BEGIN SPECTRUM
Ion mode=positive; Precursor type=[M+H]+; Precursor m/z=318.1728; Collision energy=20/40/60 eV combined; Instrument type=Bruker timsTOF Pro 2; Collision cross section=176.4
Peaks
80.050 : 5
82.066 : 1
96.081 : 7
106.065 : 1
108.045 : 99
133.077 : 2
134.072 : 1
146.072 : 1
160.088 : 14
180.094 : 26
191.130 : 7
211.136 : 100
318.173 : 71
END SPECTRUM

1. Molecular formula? C16H20FN5O
2. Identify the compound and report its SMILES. Cc1[nH]ccc1C(=O)N(C)CC1CC(F)CN1c1ccncn1
